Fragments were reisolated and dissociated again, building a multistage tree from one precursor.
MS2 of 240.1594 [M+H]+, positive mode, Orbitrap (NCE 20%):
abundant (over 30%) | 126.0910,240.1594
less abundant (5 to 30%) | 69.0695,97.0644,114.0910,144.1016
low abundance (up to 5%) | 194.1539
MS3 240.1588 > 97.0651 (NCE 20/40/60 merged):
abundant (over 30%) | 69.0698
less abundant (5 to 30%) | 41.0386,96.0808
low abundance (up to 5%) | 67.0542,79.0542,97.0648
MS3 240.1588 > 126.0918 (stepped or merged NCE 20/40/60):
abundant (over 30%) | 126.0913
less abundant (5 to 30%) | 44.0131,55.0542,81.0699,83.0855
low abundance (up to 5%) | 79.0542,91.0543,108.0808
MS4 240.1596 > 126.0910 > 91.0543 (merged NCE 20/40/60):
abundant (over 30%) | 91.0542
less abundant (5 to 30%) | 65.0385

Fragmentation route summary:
C13H22NO3+ -(C7H13NO2)-> C6H9O+
C13H22NO3+ -(C6H10O2)-> C7H12NO+ -(H5NO)-> C7H7+
Q: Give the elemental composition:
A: C13H21NO3
Q: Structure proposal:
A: C1CCC(C(=O)NC2CCC(C(=O)O)CC2)C1
Q: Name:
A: 4-cyclopentaneamidocyclohexane-1-carboxylic acid
